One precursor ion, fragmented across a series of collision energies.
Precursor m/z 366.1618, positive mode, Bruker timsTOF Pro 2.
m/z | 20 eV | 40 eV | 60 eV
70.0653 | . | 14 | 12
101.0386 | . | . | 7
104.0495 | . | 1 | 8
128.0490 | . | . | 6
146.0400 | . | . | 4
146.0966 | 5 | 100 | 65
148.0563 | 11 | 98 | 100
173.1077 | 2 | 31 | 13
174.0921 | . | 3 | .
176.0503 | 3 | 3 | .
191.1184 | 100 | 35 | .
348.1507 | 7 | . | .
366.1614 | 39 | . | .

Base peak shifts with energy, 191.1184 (C11H15N2O+) first, then 148.0563 (C9H7FN+) at the top of the ramp.
{"adduct": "[M+H]+", "fragments": "191.1184 C11H15N2O+, 173.1077 C11H13N2+, 148.0563 C9H7FN+, 146.0966 C10H12N+, 70.0653 C4H8N+", "formula": "C21H20FN3O2", "smiles": "O=C(Cc1c[nH]c2ccc(F)cc12)NC1CCCN(c2ccccc2)C1=O", "name": "2-(5-fluoro-1H-indol-3-yl)-N-(2-oxo-1-phenylpiperidin-3-yl)acetamide"}
